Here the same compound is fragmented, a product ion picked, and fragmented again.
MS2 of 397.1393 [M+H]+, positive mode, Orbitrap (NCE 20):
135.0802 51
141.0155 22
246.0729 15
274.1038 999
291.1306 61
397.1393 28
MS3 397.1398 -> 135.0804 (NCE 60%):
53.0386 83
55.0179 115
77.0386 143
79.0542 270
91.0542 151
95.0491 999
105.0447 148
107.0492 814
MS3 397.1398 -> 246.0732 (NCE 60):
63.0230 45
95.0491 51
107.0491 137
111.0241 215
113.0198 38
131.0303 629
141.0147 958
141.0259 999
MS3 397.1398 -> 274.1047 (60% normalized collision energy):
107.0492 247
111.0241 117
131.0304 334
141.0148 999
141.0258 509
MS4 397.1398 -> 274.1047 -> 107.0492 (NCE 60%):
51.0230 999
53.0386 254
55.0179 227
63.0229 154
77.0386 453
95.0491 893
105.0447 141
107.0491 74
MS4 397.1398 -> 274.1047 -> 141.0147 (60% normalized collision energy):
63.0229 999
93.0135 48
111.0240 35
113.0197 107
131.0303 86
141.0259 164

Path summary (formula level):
C19H23F2N2O3S+ -(C5H13NO2S)-> C14H10F2NO+
C19H23F2N2O3S+ -(C3H9NO2S)-> C16H14F2NO+ -(C9H11N)-> C7H3F2O+
1. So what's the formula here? C19H22F2N2O3S
2. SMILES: CC(CNS(=O)(=O)C(C)C)c1ccc(NC(=O)c2cc(F)cc(F)c2)cc1
